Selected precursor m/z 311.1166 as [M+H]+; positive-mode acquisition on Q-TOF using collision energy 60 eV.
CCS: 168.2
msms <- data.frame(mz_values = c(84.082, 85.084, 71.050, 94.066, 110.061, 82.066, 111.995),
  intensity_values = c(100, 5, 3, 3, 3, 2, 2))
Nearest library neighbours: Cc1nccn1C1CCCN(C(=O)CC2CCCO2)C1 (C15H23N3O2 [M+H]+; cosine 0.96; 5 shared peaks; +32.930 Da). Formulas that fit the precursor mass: C15H19ClN2O3 (+2.9 ppm), C10H19FN4O4S (-5.7 ppm), C10H16F6N2O2 (-7.3 ppm); 46 CHNOPSFCl formulas within 10 ppm. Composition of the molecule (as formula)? C15H19ClN2O3. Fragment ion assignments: 84.082 C5H10N+. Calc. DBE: 7. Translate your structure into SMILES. O=C(N1CCCC(Oc2ccc(Cl)cn2)C1)C1(O)CCC1.
